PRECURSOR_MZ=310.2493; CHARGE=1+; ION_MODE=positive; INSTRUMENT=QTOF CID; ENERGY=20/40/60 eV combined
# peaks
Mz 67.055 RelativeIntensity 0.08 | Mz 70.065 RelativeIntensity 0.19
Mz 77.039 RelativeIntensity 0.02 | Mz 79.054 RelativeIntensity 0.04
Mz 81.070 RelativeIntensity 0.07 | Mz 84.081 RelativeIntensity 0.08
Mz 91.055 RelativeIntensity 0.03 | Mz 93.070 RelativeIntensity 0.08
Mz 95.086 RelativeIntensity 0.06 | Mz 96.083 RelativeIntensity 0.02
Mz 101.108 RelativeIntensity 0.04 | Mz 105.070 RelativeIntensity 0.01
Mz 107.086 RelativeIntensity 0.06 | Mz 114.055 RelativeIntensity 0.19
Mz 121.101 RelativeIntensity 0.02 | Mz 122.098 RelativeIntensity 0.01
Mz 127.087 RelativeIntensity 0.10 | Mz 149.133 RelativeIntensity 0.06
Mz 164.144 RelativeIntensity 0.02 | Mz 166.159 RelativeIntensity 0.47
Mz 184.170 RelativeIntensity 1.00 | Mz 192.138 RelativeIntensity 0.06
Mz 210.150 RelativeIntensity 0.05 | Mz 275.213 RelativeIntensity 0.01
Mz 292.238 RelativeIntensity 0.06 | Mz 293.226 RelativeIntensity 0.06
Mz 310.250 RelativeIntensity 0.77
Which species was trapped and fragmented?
[M+H]+
If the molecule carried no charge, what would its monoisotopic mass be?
309.2416
Formulas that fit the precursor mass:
C10H31N9S (-0.9 ppm), C17H31N3O2 (+1.3 ppm), C14H32FN3O3 (-2.4 ppm), C15H30F3N3 (+9.2 ppm), C13H27N9 (+10.0 ppm); 7 CHNOPSFCl formulas within 10 ppm
Give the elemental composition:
C17H31N3O2
Q: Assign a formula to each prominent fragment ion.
184.170 C11H22NO+, 166.159 C11H20N+, 70.065 C4H8N+
Rings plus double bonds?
4
Annotated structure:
O=C(NCC1(N)CCC1)N1CCCC1C1CC(C)CCC1O
